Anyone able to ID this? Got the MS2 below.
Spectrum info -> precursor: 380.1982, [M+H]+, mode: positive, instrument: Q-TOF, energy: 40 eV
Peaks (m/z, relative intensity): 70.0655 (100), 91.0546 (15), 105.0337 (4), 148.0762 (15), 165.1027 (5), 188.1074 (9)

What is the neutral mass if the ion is [M+H]+? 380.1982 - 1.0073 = 379.1909 Da.
Note: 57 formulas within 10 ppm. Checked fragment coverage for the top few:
C19H26FN3O4 +0.5 ppm, 100%
C20H30NO4P -0.8 ppm, 100%
C20H22FN7 -3.0 ppm, 100%
C22H25N3O3 +3.5 ppm, 100%
Coverage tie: C22H25N3O3 and C20H22FN7. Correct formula C22H25N3O3, mass error +3.5 ppm, RDBE 12.
Fragment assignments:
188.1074 C12H14NO+, loss of C10H12N2O2
165.1027 C9H13N2O+, loss of C13H13NO2
148.0762 C9H10NO+, loss of C13H16N2O2
91.0546 C7H7+, loss of C15H19N3O3; benzyl/tropylium
70.0655 C4H8N+, loss of C18H18N2O3; pyrrolinium (proline/pyrrolidine immonium)
Here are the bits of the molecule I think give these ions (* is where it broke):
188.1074 *C1CCCN1C(=O)Cc1ccccc1
165.1027 *NCCNC(=O)c1ccccc1
148.0762 *CCNC(=O)c1ccccc1
91.0546 *Cc1ccccc1
Confirmed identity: N-(2-{[1-(2-phenylacetyl)pyrrolidin-2-yl]formamido}ethyl)benzamide, C22H25N3O3, O=C(NCCNC(=O)C1CCCN1C(=O)Cc1ccccc1)c1ccccc1
